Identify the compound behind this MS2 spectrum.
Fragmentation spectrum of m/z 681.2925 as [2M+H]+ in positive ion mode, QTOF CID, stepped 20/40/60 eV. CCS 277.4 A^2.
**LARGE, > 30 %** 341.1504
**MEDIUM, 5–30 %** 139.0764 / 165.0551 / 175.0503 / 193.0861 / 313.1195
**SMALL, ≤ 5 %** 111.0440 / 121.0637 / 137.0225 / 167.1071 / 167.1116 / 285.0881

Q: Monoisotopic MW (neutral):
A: 340.1423
Q: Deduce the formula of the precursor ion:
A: C38H41N4O8+
Q: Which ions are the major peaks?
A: 341.1504 C19H21N2O4+, 313.1195 C17H17N2O4+, 193.0861 C11H13O3+, 175.0503 C9H7N2O2+, 165.0551 C9H9O3+, 139.0764 C8H11O2+
Q: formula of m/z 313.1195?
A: C17H17N2O4+
Q: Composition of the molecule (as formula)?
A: C19H20N2O4
Q: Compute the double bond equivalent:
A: 11
Q: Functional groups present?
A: amide; lactam; benzene ring
Q: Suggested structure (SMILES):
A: c1(OCC)ccc(C(=O)Nc2ccc3c(c2)C(=O)NC3)cc1OCC
